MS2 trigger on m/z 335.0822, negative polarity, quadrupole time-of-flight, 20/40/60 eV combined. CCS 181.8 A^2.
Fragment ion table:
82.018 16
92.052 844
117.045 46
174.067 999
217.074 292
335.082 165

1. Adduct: [M-H]-
2. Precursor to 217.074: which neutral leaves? C4H6O2S
3. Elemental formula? C14H16N4O4S
4. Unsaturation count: 9
5. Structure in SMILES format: O=C(NC1CCS(=O)(=O)C1)C1=NN(c2ccccc2)C(=O)CN1
